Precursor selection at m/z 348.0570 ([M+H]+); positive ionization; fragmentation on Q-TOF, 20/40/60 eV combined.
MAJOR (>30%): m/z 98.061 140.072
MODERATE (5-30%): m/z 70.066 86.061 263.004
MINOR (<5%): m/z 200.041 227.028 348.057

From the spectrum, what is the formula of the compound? C16H14ClN3O2S
Best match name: 1-{2-[3-(3-chloro-1-benzothiophen-2-yl)-1,2,4-oxadiazol-5-yl]ethyl}pyrrolidin-2-one
Please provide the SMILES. c12ccccc1c(Cl)c(-c1noc(CCN3CCCC3=O)n1)s2
